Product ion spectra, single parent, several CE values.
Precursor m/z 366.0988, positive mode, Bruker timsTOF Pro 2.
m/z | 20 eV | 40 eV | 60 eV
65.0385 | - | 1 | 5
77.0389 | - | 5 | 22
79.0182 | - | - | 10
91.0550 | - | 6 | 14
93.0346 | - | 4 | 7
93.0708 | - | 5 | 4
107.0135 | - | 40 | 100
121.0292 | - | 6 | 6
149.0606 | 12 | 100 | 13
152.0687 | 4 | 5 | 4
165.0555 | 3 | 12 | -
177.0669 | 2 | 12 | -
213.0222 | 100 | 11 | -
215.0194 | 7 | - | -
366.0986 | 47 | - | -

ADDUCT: [M+H]+
FRAGMENTS: 213.0222 C9H9O4S+; 77.0389 C6H5+
FORMULA: C15H18F3NO4S
SMILES: O=S(=O)(c1ccc2c(c1)OCCCO2)N1CCCC(C(F)(F)F)C1
